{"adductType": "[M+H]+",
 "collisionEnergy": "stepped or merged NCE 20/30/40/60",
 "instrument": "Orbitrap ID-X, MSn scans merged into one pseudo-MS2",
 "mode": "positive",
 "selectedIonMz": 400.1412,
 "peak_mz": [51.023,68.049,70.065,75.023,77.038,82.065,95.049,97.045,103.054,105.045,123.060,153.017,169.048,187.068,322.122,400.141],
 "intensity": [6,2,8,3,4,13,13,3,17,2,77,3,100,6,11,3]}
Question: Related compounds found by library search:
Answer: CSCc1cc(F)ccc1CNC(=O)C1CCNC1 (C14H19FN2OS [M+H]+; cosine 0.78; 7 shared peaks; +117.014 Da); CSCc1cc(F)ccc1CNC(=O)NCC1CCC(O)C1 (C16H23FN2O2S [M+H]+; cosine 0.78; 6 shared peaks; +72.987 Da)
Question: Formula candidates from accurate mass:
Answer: C17H20F3N5OS (-0.4 ppm), C20H19F2N5S (+2.5 ppm), C22H25NO2S2 (+3.1 ppm), C14H22ClN9OS (-4.3 ppm), C16H18N9O2P (+4.5 ppm); 67 CHNOPSFCl formulas within 5 ppm
Question: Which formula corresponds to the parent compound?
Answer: C17H20F3N5OS
Question: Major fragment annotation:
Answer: 169.048 C9H10FS+, 123.060 C8H8F+, 103.054 C8H7+, 70.065 C4H8N+, 51.023 C4H3+
Question: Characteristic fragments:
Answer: 77.038 = phenyl, 70.065 = pyrrolinium (proline/pyrrolidine immonium)
Question: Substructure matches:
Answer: amide; secondary amine; thioether; benzene ring; pyrrolidine; aryl fluoride
Question: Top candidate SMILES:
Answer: CSCc1cc(F)ccc1CNC(=O)c1nnn(C2CCNC2)c1C(F)F
